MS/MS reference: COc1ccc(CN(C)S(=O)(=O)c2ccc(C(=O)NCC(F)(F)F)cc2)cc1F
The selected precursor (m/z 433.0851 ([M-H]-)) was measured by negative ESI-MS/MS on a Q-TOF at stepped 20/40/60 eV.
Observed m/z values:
Ion m/z,relative abundance,assignment
433.0858,100,C18H17F4N2O4S-
413.0790,3,C18H16F3N2O4S-
309.0540,21,
245.0911,4,
225.9987,9,
201.0413,9,
190.0546,3,
178.0311,19,
170.0282,14,C7H8NO2S-
158.0250,4,
149.0283,3,
141.0014,3,C6H5O2S-
130.0296,3,C8H4NO-
124.0016,5,C3HF3NO-
103.9959,19,C3F2NO-
76.0013,5,C2F2N-
Collision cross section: 190.5
